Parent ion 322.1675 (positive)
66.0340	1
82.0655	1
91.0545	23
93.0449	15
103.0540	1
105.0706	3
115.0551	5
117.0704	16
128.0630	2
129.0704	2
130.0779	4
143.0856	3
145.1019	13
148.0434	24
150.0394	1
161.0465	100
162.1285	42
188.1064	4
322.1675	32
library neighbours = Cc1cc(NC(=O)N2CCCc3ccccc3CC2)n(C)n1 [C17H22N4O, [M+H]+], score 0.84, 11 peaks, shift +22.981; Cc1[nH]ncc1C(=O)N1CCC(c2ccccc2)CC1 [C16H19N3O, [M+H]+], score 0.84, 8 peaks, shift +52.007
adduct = [M+H]+
candidate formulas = C15H20FN5O2 (+0.4 ppm), C17H24ClN3O (-1.8 ppm), C10H23F4N5S (-2.5 ppm), C18H19N5O (+3.9 ppm), C18H27NS2 (+5.4 ppm); 24 CHNOPSFCl formulas within 10 ppm
formula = C18H19N5O
diagnostic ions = 91.0545 = benzyl/tropylium
smiles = O=C(Nc1nnc2ccccn12)N1CCC(Cc2ccccc2)C1
instrument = Bruker timsTOF Pro 2
collision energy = stepped 20/40/60 eV
ccs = 174.4
